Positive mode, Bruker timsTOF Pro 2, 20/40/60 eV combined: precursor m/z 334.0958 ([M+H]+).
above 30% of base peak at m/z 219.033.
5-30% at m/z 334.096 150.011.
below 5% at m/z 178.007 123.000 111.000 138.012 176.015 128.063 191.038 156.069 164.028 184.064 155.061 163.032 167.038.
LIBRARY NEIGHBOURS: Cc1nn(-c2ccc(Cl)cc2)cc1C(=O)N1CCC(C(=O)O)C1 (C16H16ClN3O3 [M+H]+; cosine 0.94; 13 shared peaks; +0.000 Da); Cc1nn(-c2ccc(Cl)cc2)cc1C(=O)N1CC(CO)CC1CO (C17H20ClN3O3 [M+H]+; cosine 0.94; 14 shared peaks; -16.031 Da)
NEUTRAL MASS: 333.0880
FORMULA: C16H16ClN3O3
SMILES: Cc1nn(-c2ccc(Cl)cc2)cc1C(=O)N1CCCC1C(=O)O
